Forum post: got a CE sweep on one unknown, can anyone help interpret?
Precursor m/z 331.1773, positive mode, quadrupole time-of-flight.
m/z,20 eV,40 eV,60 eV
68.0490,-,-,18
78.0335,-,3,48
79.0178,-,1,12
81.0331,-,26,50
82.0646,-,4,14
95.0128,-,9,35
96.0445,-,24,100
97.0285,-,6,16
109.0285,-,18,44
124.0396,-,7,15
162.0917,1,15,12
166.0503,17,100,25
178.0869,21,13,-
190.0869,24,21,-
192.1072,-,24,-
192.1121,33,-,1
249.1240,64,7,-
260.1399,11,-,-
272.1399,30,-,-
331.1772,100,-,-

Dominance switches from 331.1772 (C17H23N4O3+) to 96.0445 (C5H6NO+) across the collision energy range.
Adduct: [M+H]+
Fragments: 272.1399 C15H18N3O2+; 260.1399 C14H18N3O2+; 249.1240 C13H17N2O3+; 192.1121 C10H14N3O+; 190.0869 C11H12NO2+; 178.0869 C10H12NO2+; 166.0503 C8H8NO3+; 162.0917 C10H12NO+
Formula: C17H22N4O3
Smiles: CC(=O)NCc1ccc(C(=O)N2CCCC(n3cc(C)cn3)C2)o1
